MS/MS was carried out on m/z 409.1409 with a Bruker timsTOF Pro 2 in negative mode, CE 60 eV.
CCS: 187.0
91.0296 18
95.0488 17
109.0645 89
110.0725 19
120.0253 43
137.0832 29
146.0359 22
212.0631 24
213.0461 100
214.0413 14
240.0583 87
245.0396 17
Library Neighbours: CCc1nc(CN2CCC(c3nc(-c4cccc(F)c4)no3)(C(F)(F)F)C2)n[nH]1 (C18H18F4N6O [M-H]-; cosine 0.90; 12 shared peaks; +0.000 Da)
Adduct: [M-H]-
Candidate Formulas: C18H18F4N6O (+0.9 ppm), C20H27FN2O2S2 (-4.0 ppm), C15H22F4N6OS (-7.4 ppm); 169 CHNOPSFCl formulas within 10 ppm
Formula: C18H18F4N6O
Precursor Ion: C18H17F4N6O-
Smiles: CCc1nc(CN2CCC(c3nc(-c4ccc(F)cc4)no3)(C(F)(F)F)C2)n[nH]1
